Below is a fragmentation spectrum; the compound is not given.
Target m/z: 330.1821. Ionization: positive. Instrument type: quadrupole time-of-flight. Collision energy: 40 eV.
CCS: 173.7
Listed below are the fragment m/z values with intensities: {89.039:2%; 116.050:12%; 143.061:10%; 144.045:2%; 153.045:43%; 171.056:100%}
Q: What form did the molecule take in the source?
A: [M+H]+
Q: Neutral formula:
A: C18H23N3O3
Q: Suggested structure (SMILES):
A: CC(C)OCC1CN(C(=O)c2ccccc2-c2cn[nH]c2)CCO1
